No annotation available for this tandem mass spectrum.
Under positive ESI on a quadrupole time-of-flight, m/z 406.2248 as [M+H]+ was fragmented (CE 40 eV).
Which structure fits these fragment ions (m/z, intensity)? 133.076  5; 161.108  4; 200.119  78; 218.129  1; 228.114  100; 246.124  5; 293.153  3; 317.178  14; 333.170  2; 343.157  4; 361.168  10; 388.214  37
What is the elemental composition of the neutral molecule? C23H27N5O2
functional_groups: amide, benzene ring, pyridine, imidazole
Suggested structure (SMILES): CCNC(=O)c1ccc(C)c(NC(=O)c2cc(C)nc3c2nc2n3CCCCC2)c1
